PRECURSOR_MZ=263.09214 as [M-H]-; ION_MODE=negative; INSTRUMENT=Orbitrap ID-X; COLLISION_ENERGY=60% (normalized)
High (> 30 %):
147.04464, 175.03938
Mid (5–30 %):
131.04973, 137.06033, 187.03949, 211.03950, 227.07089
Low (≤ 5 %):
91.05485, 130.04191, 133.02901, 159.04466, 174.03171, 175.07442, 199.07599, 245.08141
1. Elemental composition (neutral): C14H16O5
2. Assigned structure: CC(C)(O)C(O)Cc1cc2ccc(=O)oc2cc1O
3. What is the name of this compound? (+)-Peusedanol
4. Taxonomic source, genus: Peucedanum
